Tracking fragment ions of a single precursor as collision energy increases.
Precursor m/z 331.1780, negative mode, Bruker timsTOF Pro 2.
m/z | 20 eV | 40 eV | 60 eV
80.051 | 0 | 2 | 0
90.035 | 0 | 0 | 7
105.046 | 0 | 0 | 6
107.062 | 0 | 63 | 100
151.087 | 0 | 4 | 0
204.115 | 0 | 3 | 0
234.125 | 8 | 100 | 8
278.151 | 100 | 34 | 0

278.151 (C14H20N3O3-) is most intense at low collision energy but is overtaken by 107.062 (C6H7N2-) at high collision energy.
Adduct	[M-H]-
Fragments	278.151 C14H20N3O3-, 234.125 C12H16N3O2-, 107.062 C6H7N2-
Formula	C17H24N4O3
Smiles	CC1Cc2c(C(=O)N(CCC#N)C3CCOCC3)n[nH]c2C(C)O1
